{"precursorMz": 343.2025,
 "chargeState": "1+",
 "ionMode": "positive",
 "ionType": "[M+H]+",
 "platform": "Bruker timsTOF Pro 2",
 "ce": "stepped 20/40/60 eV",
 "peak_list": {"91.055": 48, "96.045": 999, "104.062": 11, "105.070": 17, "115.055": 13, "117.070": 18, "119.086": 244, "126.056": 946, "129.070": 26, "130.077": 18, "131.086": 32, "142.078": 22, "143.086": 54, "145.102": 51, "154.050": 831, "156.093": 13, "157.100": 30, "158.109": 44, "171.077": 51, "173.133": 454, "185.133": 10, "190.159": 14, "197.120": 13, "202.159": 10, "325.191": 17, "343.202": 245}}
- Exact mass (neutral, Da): 342.1943
- Deduce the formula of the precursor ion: C20H27N2O3+
- Can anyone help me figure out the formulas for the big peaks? 173.133 C13H17+, 154.050 C7H8NO3+, 126.056 C6H8NO2+, 119.086 C9H11+, 96.045 C5H6NO+
- How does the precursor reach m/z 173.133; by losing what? C7H10N2O3
- Structurally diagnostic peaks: 91.055 = benzyl/tropylium
- Write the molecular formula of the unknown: C20H26N2O3
- Elucidated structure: Cc1cc(COCC(=O)N2CCCCC2c2cccc(C)c2C)no1
